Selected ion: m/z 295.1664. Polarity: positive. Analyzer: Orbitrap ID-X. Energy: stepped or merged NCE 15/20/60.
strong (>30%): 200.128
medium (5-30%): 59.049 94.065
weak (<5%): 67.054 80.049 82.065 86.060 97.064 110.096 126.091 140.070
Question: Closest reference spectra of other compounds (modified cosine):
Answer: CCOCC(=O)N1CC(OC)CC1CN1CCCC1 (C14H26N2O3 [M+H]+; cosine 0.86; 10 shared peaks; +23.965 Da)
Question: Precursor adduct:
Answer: [M+H]+
Question: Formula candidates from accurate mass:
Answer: C8H19F5N6 (0.0 ppm), C8H22N8O2S (+1.6 ppm), C13H27FN2S2 (-2.9 ppm), C15H22N2O4 (+4.0 ppm); 12 CHNOPSFCl formulas within 5 ppm
Question: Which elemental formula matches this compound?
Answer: C15H22N2O4
Question: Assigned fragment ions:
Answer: 200.128 C10H18NO3+; 94.065 C6H8N+; 86.060 C4H8NO+; 82.065 C5H8N+; 59.049 C3H7O+
Question: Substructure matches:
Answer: amide, methoxy, pyridine, pyrrolidine
Question: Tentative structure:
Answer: CCOCC(=O)N1CC(OC)CC1COc1cccnc1
